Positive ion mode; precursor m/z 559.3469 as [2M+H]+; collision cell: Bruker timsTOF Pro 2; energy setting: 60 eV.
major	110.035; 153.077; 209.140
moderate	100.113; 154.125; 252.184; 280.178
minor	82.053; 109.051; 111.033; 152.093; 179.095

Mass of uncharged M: 279.1695. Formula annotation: C13H21N5O2. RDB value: 6. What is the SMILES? CC(C)CN1CCN(C(=O)c2cnn(C)n2)C(C)C1=O. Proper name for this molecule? 3-methyl-4-(2-methyl-2H-1,2,3-triazole-4-carbonyl)-1-(2-methylpropyl)piperazin-2-one.
